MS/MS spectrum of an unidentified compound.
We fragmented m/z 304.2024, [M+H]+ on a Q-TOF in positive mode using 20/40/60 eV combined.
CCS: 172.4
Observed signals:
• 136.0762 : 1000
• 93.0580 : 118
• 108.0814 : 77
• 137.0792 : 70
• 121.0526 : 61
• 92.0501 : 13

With [M+H]+ as the ion type, we get M = 304.2024 - 1.0073 = 303.1951.
10 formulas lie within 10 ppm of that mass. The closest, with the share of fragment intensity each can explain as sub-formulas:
C17H25N3O2 +1.5 ppm, 95%
C12H26ClN7 +4.3 ppm, 94%
C10H22FN9O +6.6 ppm, 95%
Tied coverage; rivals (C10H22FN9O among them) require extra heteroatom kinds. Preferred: C17H25N3O2, +1.5 ppm, RDBE 7.
Product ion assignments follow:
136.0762 C8H10NO+, loss of C9H16N2O
121.0526 C7H7NO+, loss of C10H19N2O
108.0814 C7H10N+, loss of C10H16N2O2
93.0580 C6H7N+, loss of C11H19N2O2
Pieces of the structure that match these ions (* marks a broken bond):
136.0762 *C(=O)c1ccn(C)c1CC
108.0814 *c1ccn(C)c1CC
The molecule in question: 1-[1-(2-ethyl-1-methyl-1H-pyrrole-3-carbonyl)piperidin-4-yl]pyrrolidin-2-one (C17H25N3O2), SMILES C1CN(C(=O)c2ccn(C)c2CC)CCC1N1CCCC1=O.
